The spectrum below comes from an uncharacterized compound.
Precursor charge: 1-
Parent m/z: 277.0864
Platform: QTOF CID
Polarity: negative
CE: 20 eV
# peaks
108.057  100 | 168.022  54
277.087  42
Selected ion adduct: [M-H]-. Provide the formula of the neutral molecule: C13H15ClN4O. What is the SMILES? Cc1ccc(Cl)cc1C(=O)NC(C)(C)c1nnc[nH]1.
